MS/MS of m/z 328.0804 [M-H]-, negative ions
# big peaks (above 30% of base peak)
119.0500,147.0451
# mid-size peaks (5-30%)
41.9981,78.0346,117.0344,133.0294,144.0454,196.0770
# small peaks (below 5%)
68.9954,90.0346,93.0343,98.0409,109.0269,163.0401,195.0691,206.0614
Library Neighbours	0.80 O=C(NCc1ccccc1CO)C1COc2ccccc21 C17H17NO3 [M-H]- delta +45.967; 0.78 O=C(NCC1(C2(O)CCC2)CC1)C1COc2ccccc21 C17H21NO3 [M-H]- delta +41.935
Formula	C15H14F3NO4
Diagnostic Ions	41.9981 = cyanate
Groups	carboxylic acid; amide; benzene ring; pyrrolidine; trifluoromethyl
Smiles	O=C(C1COc2ccccc21)N1CCC(C(=O)O)(C(F)(F)F)C1
Instrument	Orbitrap ID-X
Collision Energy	NCE 60
